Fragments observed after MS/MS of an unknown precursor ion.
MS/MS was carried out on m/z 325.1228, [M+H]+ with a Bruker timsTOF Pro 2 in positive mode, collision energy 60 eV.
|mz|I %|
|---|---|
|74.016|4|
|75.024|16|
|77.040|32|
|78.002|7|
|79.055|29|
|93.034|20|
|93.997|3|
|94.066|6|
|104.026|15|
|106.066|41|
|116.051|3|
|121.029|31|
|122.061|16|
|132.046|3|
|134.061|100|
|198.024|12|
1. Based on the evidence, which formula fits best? C15H20N2O4S
2. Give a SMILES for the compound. CNS(=O)(=O)c1ccc(C(=O)N2CCC3(CCOC3)C2)cc1
